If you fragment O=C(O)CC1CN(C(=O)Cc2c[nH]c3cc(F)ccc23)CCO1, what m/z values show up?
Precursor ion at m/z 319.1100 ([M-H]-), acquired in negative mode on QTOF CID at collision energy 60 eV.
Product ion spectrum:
# > 30 %
126.035 [C9H4N-] 146.041 [C9H5FN-] 148.056 [C9H7FN-]
# 5–30 %
134.039 [C8H5FN-] 144.067 [C6H10NO3-]
# ≤ 5 %
173.065 175.041
CCS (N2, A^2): 176.0
